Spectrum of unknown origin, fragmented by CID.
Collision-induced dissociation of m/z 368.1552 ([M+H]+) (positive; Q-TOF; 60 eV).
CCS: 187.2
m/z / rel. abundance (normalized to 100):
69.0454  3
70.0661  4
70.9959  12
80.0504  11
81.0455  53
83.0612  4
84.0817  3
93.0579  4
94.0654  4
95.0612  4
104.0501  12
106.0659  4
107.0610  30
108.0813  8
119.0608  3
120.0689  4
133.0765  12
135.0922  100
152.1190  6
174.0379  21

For [M+H]+ the neutral molecule weighs 368.1552 - 1.0073 = 367.1479.
Of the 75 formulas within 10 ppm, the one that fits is C19H21N5OS (+3.4 ppm, RDBE 12).
Working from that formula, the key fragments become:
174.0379 C10H8NS+, loss of C9H14N4O
135.0922 C8H11N2+, loss of C11H11N3OS
107.0610 C6H7N2+, loss of C13H15N3OS
104.0501 C7H6N+, loss of C12H16N4OS
81.0455 C4H5N2+, loss of C15H17N3OS
With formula C19H21N5OS, the structure that explains the spectrum is c1(-c2ccccc2)nc(CNC(=O)N2CCCCC2c2cc[nH]n2)cs1.
